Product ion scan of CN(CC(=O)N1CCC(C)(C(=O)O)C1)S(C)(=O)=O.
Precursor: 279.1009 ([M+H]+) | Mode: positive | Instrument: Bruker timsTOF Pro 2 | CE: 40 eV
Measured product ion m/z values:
78.9858 4
82.0657 4
84.0814 49
112.0762 72
122.0275 100
130.0867 23
140.0707 5
142.0870 4
158.0817 24
162.0589 4
172.0967 2
